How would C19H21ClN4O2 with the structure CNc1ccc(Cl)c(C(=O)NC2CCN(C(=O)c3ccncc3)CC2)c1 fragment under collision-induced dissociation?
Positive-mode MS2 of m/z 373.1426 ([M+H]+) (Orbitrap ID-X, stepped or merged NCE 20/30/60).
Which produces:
80.049   67 "C5H6N+"; 95.049   27 "C6H7O+"; 98.999   45;
104.049   44 "C7H6N+"; 105.057   59 "C7H7N+"; 106.029   40 "C6H4NO+";
113.015   44 "C6H6Cl+"; 135.055   50 "C7H7N2O+"; 140.026   175 "C7H7ClN+";
158.037   275; 168.021   999 "C8H7ClNO+"; 373.142   77 "C19H22ClN4O2+"
